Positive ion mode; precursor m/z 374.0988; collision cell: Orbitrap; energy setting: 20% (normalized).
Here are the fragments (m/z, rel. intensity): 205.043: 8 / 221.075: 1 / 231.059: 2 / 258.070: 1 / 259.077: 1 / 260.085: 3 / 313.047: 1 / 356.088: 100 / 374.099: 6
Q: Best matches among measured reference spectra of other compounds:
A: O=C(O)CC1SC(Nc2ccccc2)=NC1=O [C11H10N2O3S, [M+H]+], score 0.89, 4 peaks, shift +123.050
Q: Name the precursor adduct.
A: [M+H]+
Q: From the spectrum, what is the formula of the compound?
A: C18H19N3O2S2
Q: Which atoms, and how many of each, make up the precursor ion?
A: C18H20N3O2S2+
Q: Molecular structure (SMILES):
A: O=C(c1nc2ccccc2s1)N1CCN(CC(O)c2cccs2)CC1
